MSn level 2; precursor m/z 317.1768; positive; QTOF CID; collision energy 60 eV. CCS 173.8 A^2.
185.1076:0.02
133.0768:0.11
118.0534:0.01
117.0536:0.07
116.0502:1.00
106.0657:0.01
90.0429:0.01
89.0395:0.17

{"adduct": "[M+H]+", "formula": "C20H20N4", "fragments": "133.0768 C8H9N2+, 116.0502 C8H6N+, 89.0395 C7H5+", "smiles": "Cc1ccc2[nH]c(C3CCCN3Cc3ccc(C#N)cc3)nc2c1"}
